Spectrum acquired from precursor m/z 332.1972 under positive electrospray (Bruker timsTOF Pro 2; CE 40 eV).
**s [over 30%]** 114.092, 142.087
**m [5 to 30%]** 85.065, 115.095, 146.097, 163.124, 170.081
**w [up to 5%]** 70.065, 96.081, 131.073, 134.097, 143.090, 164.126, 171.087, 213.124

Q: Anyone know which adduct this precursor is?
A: [M+H]+
Q: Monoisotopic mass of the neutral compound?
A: 331.1896
Q: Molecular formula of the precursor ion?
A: C18H26N3O3+
Q: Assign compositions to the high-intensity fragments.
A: 170.081 C8H12NO3+, 163.124 C10H15N2+, 146.097 C10H12N+, 142.087 C7H12NO2+, 114.092 C6H12NO+, 85.065 C5H9O+, 70.065 C4H8N+
Q: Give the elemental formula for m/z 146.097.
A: C10H12N+
Q: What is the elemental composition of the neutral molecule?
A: C18H25N3O3
Q: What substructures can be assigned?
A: amide, lactam, alcohol, aniline nitrogen, benzene ring
Q: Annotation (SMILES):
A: CN1CCN(C(=O)CN2CCCCC(O)C2=O)Cc2ccccc21
Q: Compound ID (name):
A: 3-hydroxy-1-[2-(1-methyl-2,3,4,5-tetrahydro-1H-1,4-benzodiazepin-4-yl)-2-oxoethyl]azepan-2-one
